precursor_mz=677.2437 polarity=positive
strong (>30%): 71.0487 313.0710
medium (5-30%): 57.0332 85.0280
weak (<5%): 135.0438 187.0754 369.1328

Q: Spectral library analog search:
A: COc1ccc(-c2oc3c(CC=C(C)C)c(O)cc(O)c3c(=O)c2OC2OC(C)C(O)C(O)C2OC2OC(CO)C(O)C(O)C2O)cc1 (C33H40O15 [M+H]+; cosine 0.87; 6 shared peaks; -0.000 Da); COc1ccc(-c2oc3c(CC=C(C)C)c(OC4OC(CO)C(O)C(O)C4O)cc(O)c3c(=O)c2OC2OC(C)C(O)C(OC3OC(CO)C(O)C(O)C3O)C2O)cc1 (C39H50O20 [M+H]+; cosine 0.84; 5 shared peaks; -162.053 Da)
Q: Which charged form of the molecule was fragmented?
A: [M+H]+
Q: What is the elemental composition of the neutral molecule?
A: C33H40O15
Q: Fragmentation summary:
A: 369.1328 C21H21O6+, 85.0280 C4H5O2+, 71.0487 C4H7O+, 57.0332 C3H5O+
Q: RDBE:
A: 14
Q: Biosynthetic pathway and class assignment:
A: Shikimates and Phenylpropanoids; Flavonoids
Q: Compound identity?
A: Icariin
Q: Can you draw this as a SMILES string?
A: COc1ccc(-c2oc3c(CC=C(C)C)c(OC4OC(CO)C(O)C(O)C4O)cc(O)c3c(=O)c2OC2OC(C)C(O)C(O)C2O)cc1
Q: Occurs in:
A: Epimedium sempervirens, Epimedium grandiflorum, Epimedium wushanense, Epimedium brevicornu, among others
Q: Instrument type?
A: Orbitrap ID-X
Q: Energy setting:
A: NCE 60
